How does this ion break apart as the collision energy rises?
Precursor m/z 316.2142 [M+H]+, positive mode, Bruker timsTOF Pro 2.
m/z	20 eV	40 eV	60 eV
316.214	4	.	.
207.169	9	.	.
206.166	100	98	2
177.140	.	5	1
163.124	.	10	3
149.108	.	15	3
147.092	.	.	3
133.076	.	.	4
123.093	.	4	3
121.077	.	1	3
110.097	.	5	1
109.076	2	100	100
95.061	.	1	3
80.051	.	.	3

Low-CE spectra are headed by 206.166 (C12H20N3+); high-CE spectra are headed by 109.076 (C6H9N2+).
{"fragments": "206.166 C12H20N3+, 149.108 C9H13N2+, 109.076 C6H9N2+", "formula": "C17H25N5O", "smiles": "CC(c1nc(C2CC2)no1)N1Cc2cnn(C)c2CC(C)(C)C1"}
